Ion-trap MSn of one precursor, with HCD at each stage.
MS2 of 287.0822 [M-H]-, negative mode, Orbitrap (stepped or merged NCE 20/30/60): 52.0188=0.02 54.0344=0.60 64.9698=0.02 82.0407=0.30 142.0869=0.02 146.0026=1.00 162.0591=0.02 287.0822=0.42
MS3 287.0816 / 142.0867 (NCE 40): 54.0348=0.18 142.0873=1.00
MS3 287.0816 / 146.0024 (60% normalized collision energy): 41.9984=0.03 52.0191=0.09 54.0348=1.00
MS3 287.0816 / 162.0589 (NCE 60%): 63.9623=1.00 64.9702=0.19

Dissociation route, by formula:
C10H15N4O4S-, minus C3H3N3O2S gives C7H12NO2-
C10H15N4O4S-, minus C7H11NO2 gives C3H4N3O2S-
C10H15N4O4S-, minus C4H3N3O2 gives C6H12NO2S-
{"formula": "C10H16N4O4S", "smiles": "Cn1nncc1S(=O)(=O)N1CCC(C)(C)C1C(=O)O"}
